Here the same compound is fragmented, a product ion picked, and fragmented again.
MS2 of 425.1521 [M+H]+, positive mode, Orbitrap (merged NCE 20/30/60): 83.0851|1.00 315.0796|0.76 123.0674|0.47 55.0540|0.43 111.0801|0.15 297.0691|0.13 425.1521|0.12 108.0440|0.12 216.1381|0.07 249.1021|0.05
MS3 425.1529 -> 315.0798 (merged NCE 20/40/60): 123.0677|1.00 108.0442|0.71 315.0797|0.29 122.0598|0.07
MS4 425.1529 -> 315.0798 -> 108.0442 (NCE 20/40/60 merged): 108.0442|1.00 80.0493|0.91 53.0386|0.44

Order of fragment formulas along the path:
C23H25N2O4S+ -(C7H10O)-> C16H15N2O3S+
1. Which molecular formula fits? C23H24N2O4S
2. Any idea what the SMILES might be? COc1ccc(N(C(=O)C2CCCCC2)S(=O)(=O)c2cccc3cccnc23)cc1
